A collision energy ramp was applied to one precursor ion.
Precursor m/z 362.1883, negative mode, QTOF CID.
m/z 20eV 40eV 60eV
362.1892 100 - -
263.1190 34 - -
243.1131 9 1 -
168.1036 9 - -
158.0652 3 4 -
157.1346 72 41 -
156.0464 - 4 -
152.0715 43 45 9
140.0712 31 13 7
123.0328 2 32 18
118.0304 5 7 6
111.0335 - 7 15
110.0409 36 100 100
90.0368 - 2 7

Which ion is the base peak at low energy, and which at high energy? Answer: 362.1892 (C19H25FN3O3-) and 110.0409 (C6H5FN-), respectively.
ADDUCT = [M-H]-
FRAGMENTS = 157.1346 C8H17N2O-; 152.0715 C8H10NO2-; 140.0712 C7H10NO2-; 123.0328 C6H5NO2-; 110.0409 C6H5FN-
FORMULA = C19H26FN3O3
SMILES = CCN(CC(=O)NC(C)(C)C)C(=O)C1CC(=O)N(c2ccccc2F)C1
